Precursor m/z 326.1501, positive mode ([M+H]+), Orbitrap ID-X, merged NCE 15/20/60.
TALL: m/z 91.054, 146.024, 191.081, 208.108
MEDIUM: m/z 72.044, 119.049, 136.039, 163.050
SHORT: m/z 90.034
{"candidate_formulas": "C18H19N3O3 (+0.6 ppm), C11H25ClN5O2P (-1.9 ppm), C10H23N5O5S (+2.6 ppm); 19 CHNOPSFCl formulas within 5 ppm", "formula": "C18H19N3O3", "smiles": "CN(C)C(=O)c1cccc(NC(=O)NC2COc3ccccc32)c1"}
